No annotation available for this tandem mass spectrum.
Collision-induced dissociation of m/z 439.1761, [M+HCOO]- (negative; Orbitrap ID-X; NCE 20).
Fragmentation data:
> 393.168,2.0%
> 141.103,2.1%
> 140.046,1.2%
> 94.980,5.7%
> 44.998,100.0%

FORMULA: C19H27ClN4O3
SMILES: COc1ccc(Cl)cc1N1CCC(NC(=O)N2CCC(CC(N)=O)CC2)C1
